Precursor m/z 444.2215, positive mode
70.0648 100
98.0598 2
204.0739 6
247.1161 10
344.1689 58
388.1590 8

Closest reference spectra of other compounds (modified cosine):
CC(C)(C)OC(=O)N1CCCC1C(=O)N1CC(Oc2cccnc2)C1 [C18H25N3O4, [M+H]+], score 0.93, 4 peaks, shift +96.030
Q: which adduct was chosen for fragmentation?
[M+H]+
Candidate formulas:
C26H29N5S (-0.3 ppm), C20H28F3N5O3 (-0.5 ppm), C16H30N9O4P (-3.6 ppm); 56 CHNOPSFCl formulas within 5 ppm
Neutral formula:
C20H28F3N5O3
What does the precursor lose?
C4H8 (butene) to 388.1590, C5H8O2 (a Boc group, as isobutene + CO2) to 344.1689
Telltale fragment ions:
70.0648 = pyrrolinium (proline/pyrrolidine immonium)
Output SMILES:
Cc1nc(N2CCN(C(=O)C3CCCN3C(=O)OC(C)(C)C)CC2)cc(C(F)(F)F)n1
Instrument:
Orbitrap ID-X, MSn scans merged into one pseudo-MS2
Collision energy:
stepped or merged NCE 15/20/40/60
